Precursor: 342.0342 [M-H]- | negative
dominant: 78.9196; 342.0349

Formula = C14H18BrNO4
Smiles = COc1ccc(CN2CCCC2C(=O)O)c(Br)c1OC
Name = 1-[(2-bromo-3,4-dimethoxyphenyl)methyl]pyrrolidine-2-carboxylic acid
Instrument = Bruker timsTOF Pro 2
Collision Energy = 20/40/60 eV combined
Ccs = 175.8
